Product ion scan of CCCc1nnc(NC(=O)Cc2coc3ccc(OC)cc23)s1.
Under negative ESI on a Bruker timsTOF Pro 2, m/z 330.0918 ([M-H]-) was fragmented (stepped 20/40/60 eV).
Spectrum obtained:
117.0346[7] [C8H5O-]  118.0422[2]  142.0447[20] [C5H8N3S-]  144.0217[6]  146.0375[11]  172.0168[16]  186.0438[2]  187.0402[28] [C11H7O3-]  214.0385[21]  229.0619[44]  315.0681[24] [C15H13N3O3S-]  330.0919[100] [C16H16N3O3S-]
CCS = 179.5
